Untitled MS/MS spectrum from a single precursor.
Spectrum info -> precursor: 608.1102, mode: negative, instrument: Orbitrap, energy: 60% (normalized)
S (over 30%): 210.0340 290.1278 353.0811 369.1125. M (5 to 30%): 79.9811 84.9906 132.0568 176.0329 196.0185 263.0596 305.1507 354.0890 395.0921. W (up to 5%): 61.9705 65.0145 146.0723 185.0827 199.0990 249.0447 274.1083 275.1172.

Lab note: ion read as [M+Cl]-, so M = 608.1102 - 34.9694 = 573.1408 Da.
Of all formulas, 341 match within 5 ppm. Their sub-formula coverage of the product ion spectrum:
C27H25F6NO4S -0.1 ppm, 94%
C25H28ClF3N3O5P +0.1 ppm, 94%
C20H28N7O9PS +0.2 ppm, 94%
C25H22F3N7O4S +0.3 ppm, 100%
C23H30ClF5N3O2PS +0.5 ppm, 100%
Parsimony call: C25H22F3N7O4S (+0.3 ppm, RDBE 17) beats C23H30ClF5N3O2PS, which covers the fragments equally but needs more heteroatom kinds.
Diagnostic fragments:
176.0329 C7H5F3NO-, loss of C18H17ClN6O3S
146.0723 C8H8N3-, loss of C17H14ClF3N4O4S
132.0568 C7H6N3-, loss of C18H16ClF3N4O4S
84.9906 CF3O-, loss of C24H22ClN7O3S
79.9811 H2NO2S-, loss of C25H20ClF3N6O2
Record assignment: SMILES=CN(c1ccc(NC(=O)Nc2ccc(OC(F)(F)F)cc2)cc1)c1ccnc(Nc2cccc(S(N)(=O)=O)c2)n1; formula=C25H22F3N7O4S
